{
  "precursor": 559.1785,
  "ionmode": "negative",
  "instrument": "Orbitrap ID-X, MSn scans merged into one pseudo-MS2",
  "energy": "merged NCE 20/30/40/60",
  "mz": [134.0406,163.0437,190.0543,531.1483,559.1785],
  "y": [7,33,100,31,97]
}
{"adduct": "[M-H]-", "neutral_mass": "560.1871", "candidate_formulas": "C19H29ClN10O8 (-0.1 ppm), C22H31Cl2F5N6O (+0.2 ppm), C16H32N8O12S (-0.5 ppm), C30H26F2N4O5 (-2.4 ppm); 321 CHNOPSFCl formulas within 5 ppm", "formula": "C30H26F2N4O5", "neutral_losses": "C2H4 (ethylene) to 531.1483", "class": "Benzenoids > Benzene and substituted derivatives > Anilides", "smiles": "CCOc1cn(-c2ccc(F)cc2C)nc1C(=O)Nc1ccc(Oc2ccnc3cc(OC)c(OC)cc23)c(F)c1"}
